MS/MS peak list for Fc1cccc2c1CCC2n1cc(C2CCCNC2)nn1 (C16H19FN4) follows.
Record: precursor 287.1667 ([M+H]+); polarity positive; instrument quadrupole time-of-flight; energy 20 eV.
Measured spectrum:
- S [> 30 %]: 153.114
- M [5–30 %]: 287.167, 135.061, 108.081
- W [≤ 5 %]: 98.097
